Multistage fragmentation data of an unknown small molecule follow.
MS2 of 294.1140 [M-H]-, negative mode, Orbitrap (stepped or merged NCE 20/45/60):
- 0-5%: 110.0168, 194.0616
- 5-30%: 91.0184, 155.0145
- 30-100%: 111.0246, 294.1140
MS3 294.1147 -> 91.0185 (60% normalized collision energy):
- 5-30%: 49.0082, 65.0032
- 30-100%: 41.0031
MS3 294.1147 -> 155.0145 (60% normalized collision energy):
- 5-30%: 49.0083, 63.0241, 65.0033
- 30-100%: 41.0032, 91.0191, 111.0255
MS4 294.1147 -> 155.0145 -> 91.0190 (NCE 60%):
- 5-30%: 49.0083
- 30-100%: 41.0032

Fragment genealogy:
C15H17FNO4- -(C9H14FNO3)-> C6H3O-
Q: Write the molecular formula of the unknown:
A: C15H18FNO4
Q: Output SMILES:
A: CC1CN(C(=O)c2c(O)cccc2F)CC2(CCOC2)O1
